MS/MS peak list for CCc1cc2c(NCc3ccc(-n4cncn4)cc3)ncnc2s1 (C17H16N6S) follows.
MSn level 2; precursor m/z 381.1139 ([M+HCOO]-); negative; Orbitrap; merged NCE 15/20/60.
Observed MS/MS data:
(44.9977,61)
(68.0248,62) (C2H2N3-)
(117.0452,111)
(144.0560,106)
(150.0246,55) (C7H6N2S-)
(163.0326,38) (C8H7N2S-)
(176.0277,27) (C8H6N3S-)
(335.1084,999)
